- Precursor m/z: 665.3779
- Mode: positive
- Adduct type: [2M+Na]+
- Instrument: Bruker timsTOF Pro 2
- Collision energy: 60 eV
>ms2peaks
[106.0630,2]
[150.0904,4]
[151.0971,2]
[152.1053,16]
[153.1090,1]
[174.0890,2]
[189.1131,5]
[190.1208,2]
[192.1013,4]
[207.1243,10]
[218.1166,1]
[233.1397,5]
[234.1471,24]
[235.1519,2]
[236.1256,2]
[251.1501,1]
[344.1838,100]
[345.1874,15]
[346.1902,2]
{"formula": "C18H27NO4", "fragments": "344.1838 C18H27NNaO4+, 234.1471 C12H21NNaO2+, 192.1013 C11H14NO2+, 152.1053 C7H15NNaO+, 150.0904 C9H12NO+", "rdbe": "6", "smiles": "CCOCC1CCN(C(=O)C(Oc2ccccc2)C(C)(C)O)C1"}
